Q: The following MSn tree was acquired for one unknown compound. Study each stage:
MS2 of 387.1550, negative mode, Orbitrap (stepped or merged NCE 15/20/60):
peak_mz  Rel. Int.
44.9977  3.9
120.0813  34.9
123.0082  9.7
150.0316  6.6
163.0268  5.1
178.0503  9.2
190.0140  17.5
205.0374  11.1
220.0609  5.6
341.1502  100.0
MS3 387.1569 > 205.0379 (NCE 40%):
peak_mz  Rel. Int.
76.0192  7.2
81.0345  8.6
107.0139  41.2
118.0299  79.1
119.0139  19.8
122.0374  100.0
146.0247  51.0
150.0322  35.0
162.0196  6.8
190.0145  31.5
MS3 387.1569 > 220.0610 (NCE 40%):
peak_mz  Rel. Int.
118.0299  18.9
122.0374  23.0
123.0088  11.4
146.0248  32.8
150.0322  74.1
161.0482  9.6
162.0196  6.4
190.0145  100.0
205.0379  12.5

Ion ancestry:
C20H23N2O6- -(C10H16NO2)-> C10H7NO4-
C20H23N2O6- -(C9H13NO2)-> C11H10NO4-
Question: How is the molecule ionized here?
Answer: [M+HCOO]-
Question: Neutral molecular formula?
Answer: C19H22N2O4
Question: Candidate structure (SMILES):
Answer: COc1ccc(C(=O)NCC(=O)Nc2cc(C)cc(C)c2)cc1OC
